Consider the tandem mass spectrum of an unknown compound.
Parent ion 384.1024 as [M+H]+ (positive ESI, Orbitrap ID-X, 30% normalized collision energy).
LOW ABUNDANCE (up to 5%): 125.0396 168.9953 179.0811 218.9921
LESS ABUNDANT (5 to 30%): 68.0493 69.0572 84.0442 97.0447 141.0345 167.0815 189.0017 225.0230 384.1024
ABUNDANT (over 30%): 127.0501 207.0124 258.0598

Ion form [M+H]+; neutral M computed as 384.1024 - 1.0073 = 383.0951.
Mass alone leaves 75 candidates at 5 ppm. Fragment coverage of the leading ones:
C16H18FN3O5S 0.0 ppm, 100%
C14H20F3N3O2S2 +0.6 ppm, 99%
C18H15FN5O2P +1.0 ppm, 99%
C15H16F2N5O3P -2.0 ppm, 100%
C16H16ClF2N5O2 -2.4 ppm, 99%
Both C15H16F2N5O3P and C16H18FN3O5S rationalize the MS/MS pattern to the same extent, and the correct formula is C16H18FN3O5S (0.0 ppm, RDBE 9).
Interpreting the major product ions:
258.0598 C11H13FNO3S+, loss of C5H6N2O2
189.0017 C7H6FO3S+, loss of C9H13N3O2
167.0815 C8H11N2O2+, loss of C8H8FNO3S
127.0501 C5H7N2O2+, loss of C11H12FNO3S
97.0447 C6H6F+, loss of C10H13N3O5S
Proposed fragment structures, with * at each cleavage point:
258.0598 *C1CCN(S(=O)(=O)c2cc(F)ccc2OC)C1
189.0017 *S(=O)(=O)c1cc(F)ccc1OC
127.0501 *Oc1cncc(OC)n1
97.0447 *c1ccc(F)cc1*
Hence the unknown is COc1cncc(OC2CCN(S(=O)(=O)c3cc(F)ccc3OC)C2)n1, corresponding to C16H18FN3O5S.
